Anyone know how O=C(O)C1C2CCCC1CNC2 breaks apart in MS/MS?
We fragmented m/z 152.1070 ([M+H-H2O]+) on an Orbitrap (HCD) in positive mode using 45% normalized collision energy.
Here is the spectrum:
44.0492 133 C2H6N+
56.0492 999 C3H6N+
67.0539 322 C5H7+
79.0539 245 C6H7+
81.0694 133 C6H9+
93.0569 210 C6H7N+
95.0851 841 C7H11+
124.1117 287 C8H14N+
152.1068 207 C9H14NO+
